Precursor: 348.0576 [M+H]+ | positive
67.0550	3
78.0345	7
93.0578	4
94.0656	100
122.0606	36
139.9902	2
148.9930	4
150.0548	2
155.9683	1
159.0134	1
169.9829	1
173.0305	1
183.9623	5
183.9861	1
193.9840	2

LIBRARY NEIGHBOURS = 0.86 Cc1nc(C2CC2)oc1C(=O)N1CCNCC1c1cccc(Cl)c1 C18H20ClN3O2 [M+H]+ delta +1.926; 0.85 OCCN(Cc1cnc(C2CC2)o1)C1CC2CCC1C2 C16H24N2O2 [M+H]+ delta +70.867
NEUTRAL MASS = 347.0495
FORMULA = C16H14ClN3O2S
FRAGMENTS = 122.0606 C7H8NO+, 94.0656 C6H8N+, 78.0345 C5H4N+
SMILES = Cc1nc(C2CC2)oc1C(=O)N(C)c1nc2cc(Cl)ccc2s1
INSTRUMENT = Bruker timsTOF Pro 2
COLLISION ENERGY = 60 eV
CCS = 182.6
